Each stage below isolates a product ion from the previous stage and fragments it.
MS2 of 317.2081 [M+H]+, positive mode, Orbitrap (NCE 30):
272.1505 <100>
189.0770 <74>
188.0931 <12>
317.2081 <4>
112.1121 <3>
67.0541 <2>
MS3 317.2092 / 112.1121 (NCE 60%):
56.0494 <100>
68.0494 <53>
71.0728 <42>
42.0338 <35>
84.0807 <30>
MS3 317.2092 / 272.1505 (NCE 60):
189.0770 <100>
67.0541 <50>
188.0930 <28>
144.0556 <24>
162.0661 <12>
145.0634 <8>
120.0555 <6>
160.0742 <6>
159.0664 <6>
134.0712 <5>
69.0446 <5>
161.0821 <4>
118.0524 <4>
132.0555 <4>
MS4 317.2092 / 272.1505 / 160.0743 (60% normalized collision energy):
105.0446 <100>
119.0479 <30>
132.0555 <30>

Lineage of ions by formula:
C16H25N6O+, minus C9H11N5O gives C7H14N+
C16H25N6O+, minus C2H7N gives C14H18N5O+, minus C6H10NO gives C8H8N4+
Formula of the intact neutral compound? C16H24N6O. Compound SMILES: Cc1nn(C)c(-n2cccn2)c1C(=O)NC1CCCC1N(C)C.
